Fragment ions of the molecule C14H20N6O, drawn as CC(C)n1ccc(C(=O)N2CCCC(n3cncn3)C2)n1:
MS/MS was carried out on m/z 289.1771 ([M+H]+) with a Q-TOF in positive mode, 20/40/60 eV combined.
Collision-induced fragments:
LOW ABUNDANCE (0-5%) | 84.082 [C5H10N+], 166.098 [C8H12N3O+], 178.098 [C9H12N3O+]
LESS ABUNDANT (5-30%) | 289.178 [C14H21N6O+]
ABUNDANT (30-100%) | 95.025 [C4H3N2O+], 137.072 [C7H9N2O+], 220.145 [C12H18N3O+]
